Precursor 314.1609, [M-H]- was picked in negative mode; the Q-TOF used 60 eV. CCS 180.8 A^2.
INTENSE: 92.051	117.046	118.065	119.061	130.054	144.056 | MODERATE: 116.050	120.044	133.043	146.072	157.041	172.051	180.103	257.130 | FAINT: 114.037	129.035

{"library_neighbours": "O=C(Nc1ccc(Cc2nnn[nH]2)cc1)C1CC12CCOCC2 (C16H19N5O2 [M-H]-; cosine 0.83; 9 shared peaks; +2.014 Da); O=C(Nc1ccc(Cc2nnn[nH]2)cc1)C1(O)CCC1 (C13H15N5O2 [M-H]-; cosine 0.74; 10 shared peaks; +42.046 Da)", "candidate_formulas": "C16H26FNO2S (+4.3 ppm), C16H21N5O2 (-4.3 ppm), C19H25NOS (+7.9 ppm), C14H26N3O3P (-9.5 ppm); 23 CHNOPSFCl formulas within 10 ppm", "formula": "C16H21N5O2", "smiles": "O=C(CCC1CCOCC1)Nc1ccc(Cc2nnn[nH]2)cc1"}
